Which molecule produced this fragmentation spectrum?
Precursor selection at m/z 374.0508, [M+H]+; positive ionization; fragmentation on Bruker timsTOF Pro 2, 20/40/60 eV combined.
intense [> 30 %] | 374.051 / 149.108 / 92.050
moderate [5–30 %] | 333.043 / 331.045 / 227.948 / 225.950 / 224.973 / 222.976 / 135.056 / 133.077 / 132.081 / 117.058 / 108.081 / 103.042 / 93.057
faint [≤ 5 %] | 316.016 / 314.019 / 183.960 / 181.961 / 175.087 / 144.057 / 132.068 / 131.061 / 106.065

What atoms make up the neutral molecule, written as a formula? C17H16BrN3O2. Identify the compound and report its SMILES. c1cncc(CN2C(=O)NC3CC2(C)Oc2c(Br)cccc23)c1. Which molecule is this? 6-bromo-9-methyl-10-[(pyridin-3-yl)methyl]-8-oxa-10,12-diazatricyclo[7.3.1.0,2,7]trideca-2,4,6-trien-11-one.
